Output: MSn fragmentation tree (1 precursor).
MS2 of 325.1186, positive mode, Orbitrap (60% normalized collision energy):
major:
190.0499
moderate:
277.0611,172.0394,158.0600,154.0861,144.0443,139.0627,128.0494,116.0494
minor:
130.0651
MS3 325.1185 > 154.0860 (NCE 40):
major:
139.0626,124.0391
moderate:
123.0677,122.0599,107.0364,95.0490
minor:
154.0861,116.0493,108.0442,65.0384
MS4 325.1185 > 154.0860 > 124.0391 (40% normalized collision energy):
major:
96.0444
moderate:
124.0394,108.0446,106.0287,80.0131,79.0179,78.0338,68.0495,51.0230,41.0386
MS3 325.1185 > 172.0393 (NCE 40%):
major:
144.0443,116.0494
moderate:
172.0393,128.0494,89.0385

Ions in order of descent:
C18H17N2O4+ -(C10H5NO2)-> C8H12NO2+ -(C2H6)-> C6H6NO2+
C18H17N2O4+ -(C8H11NO2)-> C10H6NO2+
{"adduct": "[M+H]+", "formula": "C18H16N2O4", "smiles": "COc1ccc(NC(=O)c2c[nH]c3ccccc3c2=O)c(OC)c1"}
